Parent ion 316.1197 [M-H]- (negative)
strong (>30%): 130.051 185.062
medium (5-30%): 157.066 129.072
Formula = C17H19NO5
Fragments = 185.062 C12H9O2-; 157.066 C11H9O-; 130.051 C5H8NO3-; 129.072 C10H9-
Smiles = Cc1cc2occ(CC(=O)N3CCOCC3C(=O)O)c2cc1C
Instrument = Bruker timsTOF Pro 2
Collision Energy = 40 eV
Ccs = 180.2
